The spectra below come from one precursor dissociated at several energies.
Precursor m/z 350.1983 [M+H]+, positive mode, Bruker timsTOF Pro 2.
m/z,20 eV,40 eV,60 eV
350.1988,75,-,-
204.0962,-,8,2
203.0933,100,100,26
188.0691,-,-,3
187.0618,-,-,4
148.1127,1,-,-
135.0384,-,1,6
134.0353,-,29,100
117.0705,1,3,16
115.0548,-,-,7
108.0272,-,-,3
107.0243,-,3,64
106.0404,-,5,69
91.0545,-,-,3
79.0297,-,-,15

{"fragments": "203.0933 C10H11N4O+; 117.0705 C9H9+; 79.0297 C4H3N2+", "formula": "C20H23N5O", "smiles": "CC(C)c1nnc2ccc(NC(=O)N(C)C3CCc4ccccc43)cn12", "name": "1-(2,3-dihydro-1H-inden-1-yl)-1-methyl-3-[3-(propan-2-yl)-[1,2,4]triazolo[4,3-a]pyridin-6-yl]urea"}
